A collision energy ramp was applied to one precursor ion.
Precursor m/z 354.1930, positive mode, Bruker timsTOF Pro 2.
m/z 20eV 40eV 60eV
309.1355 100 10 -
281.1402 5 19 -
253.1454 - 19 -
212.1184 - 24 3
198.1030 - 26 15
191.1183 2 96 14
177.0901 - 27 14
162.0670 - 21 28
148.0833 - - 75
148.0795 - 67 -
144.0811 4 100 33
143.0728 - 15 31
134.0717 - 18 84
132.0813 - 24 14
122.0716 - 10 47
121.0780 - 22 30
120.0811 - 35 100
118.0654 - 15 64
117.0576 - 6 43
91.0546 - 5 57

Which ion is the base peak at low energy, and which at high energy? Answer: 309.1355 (C17H17N4O2+) and 120.0811 (C8H10N+), respectively.
- Adduct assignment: [M+H]+
- Molecular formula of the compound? C19H23N5O2
- Structure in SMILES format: Cc1ccc(C(=O)N(C)C)cc1NCc1cc(-c2cnn(C)c2C)no1
